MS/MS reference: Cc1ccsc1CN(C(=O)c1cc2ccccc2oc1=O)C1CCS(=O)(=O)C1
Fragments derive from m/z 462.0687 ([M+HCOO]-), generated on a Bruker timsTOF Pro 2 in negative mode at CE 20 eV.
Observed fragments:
147.047 32
300.070 83
312.036 12
418.081 100
Collision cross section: 201.9
